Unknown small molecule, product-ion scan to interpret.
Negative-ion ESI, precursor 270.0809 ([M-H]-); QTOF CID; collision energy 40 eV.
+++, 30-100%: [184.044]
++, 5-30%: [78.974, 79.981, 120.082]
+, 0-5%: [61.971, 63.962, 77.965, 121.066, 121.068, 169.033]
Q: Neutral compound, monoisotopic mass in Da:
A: 271.0878
Q: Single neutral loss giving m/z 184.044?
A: C4H6O2
Q: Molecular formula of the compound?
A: C12H17NO4S
Q: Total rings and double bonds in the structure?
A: 5
Q: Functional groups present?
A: carboxylic acid, sulfonamide, benzene ring
Q: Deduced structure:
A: C(CCNS(=O)(=O)c1cc(C)ccc1C)C(=O)O
